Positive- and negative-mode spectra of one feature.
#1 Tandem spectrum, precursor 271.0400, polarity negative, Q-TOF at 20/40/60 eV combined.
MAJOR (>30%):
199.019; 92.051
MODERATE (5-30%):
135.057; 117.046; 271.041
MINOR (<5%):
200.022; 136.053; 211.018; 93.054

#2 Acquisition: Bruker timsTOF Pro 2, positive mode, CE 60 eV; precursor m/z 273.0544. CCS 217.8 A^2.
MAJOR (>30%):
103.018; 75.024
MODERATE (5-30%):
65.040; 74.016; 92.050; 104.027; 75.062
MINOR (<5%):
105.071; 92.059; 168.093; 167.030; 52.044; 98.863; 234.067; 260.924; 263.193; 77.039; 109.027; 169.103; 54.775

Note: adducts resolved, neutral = 272.0473 from 271.0400 as [M-H]-; 272.0471 from 273.0544 as [M+H]+.
- Anyone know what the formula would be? C10H12N2O5S
- Which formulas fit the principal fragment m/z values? from the [M+H]+ precursor, 104.027 C7H4O+; 103.018 C7H3O+; 92.050 C6H6N+; 75.024 C6H3+; 74.016 C6H2+
- Can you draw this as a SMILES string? NC(=O)c1ccc(S(=O)(=O)NCCC(=O)O)cc1
